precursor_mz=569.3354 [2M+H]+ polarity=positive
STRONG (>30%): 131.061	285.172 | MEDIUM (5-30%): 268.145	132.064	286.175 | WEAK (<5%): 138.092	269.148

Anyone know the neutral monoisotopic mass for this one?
284.1637
MolecularFormula:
C16H20N4O
Which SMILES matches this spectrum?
O=C1CCC(NCc2ccc3cn[nH]c3c2)C2(CCC2)N1
Instrument:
Bruker timsTOF Pro 2
Which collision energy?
40 eV
Collision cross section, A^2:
226.8
